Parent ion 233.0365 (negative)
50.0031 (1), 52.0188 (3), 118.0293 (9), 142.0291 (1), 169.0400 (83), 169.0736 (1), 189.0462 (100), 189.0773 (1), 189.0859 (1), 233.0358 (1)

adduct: [M-H]-
formula: C11H7FN2O3
fragments: 189.0462 C10H6FN2O-, 169.0400 C10H5N2O-
name: 1-(2-FLUOROPHENYL)-6-OXO-1,6-DIHYDROPYRIDAZINE-3-CARBOXYLIC ACID
smiles: O=C(O)c1ccc(=O)n(-c2ccccc2F)n1
instrument: Orbitrap ID-X
collision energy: NCE 15
